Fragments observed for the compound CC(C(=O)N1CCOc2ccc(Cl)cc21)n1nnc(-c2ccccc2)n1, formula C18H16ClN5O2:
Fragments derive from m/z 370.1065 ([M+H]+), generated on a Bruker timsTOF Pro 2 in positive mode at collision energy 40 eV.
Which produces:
strong (>30%): 161.084 189.079
medium (5-30%): 104.050 [C7H6N+] 160.076 [C10H10NO+] 196.053 [C10H11ClNO+]
weak (<5%): 133.053 146.060 [C9H8NO+] 147.067 [C7H7N4+] 166.042 [C9H9ClN+] 168.022 [C8H7ClNO+] 188.071 [C11H10NO2+] 224.048 [C11H11ClNO2+]
